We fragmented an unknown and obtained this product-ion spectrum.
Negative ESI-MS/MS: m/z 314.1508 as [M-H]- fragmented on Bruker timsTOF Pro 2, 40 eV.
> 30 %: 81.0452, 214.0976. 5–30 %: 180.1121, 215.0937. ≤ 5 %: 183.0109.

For [M-H]- the neutral molecule weighs 314.1508 + 1.0073 = 315.1581.
Taking C17H21N3O3 from the 33 candidates at 10 ppm (-0.7 ppm error, RDBE 9).
Annotated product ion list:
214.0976 C12H12N3O-, loss of C5H8O2
81.0452 C4H5N2-, loss of C13H15NO3
Here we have 4-{[(1-tert-butyl-3-methyl-1H-pyrazol-4-yl)formamido]methyl}benzoic acid, C17H21N3O3, whose SMILES is CC(C)(C)n1cc(C(=O)NCc2ccc(C(=O)O)cc2)c(C)n1.
